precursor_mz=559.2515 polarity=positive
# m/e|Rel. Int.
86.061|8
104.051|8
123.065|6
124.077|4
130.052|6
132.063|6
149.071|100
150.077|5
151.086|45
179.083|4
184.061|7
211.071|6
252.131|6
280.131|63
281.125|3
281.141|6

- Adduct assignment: [2M+H]+
- Uncharged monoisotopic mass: 279.1219
- Molecular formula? C13H17N3O4
- Which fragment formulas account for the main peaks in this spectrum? 280.131 C13H18N3O4+; 151.086 C8H11N2O+; 149.071 C8H9N2O+; 104.051 C7H6N+; 86.061 C4H8NO+
- Which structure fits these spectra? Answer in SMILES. CC(C)c1ncncc1C(=O)N1CCOC(C(=O)O)C1
- Which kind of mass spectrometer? Bruker timsTOF Pro 2
- Energy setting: 60 eV
- CCS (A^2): 227.4
